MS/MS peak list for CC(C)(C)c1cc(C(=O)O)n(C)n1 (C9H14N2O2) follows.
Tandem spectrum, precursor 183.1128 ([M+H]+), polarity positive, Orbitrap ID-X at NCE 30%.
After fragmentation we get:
(41.0384 3%)
(57.0696 34%)
(69.0443 2%)
(83.0600 22%)
(97.0757 7%)
(109.0394 7%)
(123.0913 3%)
(127.0499 100%)
(137.1070 3%)
(141.0655 6%)
(183.1128 34%)
